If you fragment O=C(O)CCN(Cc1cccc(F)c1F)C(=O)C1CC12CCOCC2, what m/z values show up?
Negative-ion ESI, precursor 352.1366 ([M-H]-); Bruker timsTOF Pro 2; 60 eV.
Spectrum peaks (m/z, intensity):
<peaks>
1) m/z: 73.009 relInt: 0.15
2) m/z: 93.015 relInt: 0.70
3) m/z: 100.020 relInt: 0.51
4) m/z: 107.051 relInt: 0.07
5) m/z: 113.021 relInt: 1.00
6) m/z: 120.026 relInt: 0.35
7) m/z: 136.020 relInt: 0.02
8) m/z: 149.028 relInt: 0.05
9) m/z: 155.087 relInt: 0.03
10) m/z: 155.090 relInt: 0.03
11) m/z: 162.036 relInt: 0.09
</peaks>
Collision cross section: 181.4
